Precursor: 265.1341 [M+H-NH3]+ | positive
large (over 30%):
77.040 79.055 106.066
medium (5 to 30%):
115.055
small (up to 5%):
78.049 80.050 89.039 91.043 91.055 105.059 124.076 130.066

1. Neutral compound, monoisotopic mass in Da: 281.1528
2. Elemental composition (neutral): C17H19N3O
3. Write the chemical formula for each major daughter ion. 115.055 C9H7+; 106.066 C7H8N+; 79.055 C6H7+; 77.040 C6H5+
4. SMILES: Cc1cnc(C(=O)NC2Cc3ccccc3C2N)c(C)c1
5. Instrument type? Bruker timsTOF Pro 2
6. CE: 60 eV
